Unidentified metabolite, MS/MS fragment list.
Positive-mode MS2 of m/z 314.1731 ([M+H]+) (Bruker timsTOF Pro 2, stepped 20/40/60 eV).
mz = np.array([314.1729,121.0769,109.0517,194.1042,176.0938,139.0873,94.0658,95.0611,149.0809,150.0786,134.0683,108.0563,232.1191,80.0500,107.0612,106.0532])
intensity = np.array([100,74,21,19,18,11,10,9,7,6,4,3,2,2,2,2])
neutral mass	313.1651
precursor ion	C15H20N7O+
fragments	194.1042 C8H12N5O+, 176.0938 C8H10N5+, 150.0786 C6H8N5+, 139.0873 C7H11N2O+, 121.0769 C7H9N2+, 95.0611 C5H7N2+, 94.0658 C6H8N+
formula	C15H19N7O
rdbe	10
groups	aniline nitrogen; morpholine; pyrazole; pyrimidine
smiles	Cc1cnn(CC2CN(c3cc(C)nc4ncnn34)CCO2)c1
name	2-[(4-methyl-1H-pyrazol-1-yl)methyl]-4-{5-methyl-[1,2,4]triazolo[1,5-a]pyrimidin-7-yl}morpholine
